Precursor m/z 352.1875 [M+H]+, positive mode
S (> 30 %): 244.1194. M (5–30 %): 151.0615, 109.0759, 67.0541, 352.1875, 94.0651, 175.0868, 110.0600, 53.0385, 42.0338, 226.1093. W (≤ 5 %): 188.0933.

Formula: C18H21N7O
Rdbe: 12
Smiles: Cc1ccc(NC(=O)C2CCCN(c3ncnc4c3cnn4C)C2)nc1
Instrument: Orbitrap ID-X
Collision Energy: merged NCE 20/30/60
